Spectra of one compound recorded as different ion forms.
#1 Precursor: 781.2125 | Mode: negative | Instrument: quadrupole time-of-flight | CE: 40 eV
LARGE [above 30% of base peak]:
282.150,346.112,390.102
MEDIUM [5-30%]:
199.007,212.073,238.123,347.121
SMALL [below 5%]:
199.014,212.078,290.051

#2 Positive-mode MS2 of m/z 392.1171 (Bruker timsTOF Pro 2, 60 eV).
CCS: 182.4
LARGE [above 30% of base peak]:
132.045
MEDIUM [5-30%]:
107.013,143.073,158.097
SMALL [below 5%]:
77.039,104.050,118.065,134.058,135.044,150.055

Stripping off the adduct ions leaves 391.1099 from 781.2125 as [2M-H]-; 391.1098 from 392.1171 as [M+H]+.
- Composition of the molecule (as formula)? C19H21NO6S
- Assigned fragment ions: from the [M+H]+ precursor, 158.097 C11H12N+, 135.044 C8H7O2+, 132.045 C8H6NO+, 107.013 C6H3O2+, 77.039 C6H5+
- Inferred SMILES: CCCCN(c1ccccc1C(=O)O)S(=O)(=O)c1ccc2c(c1)OCCO2
- Name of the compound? 2-(N-butyl-2,3-dihydro-1,4-benzodioxine-6-sulfonamido)benzoic acid
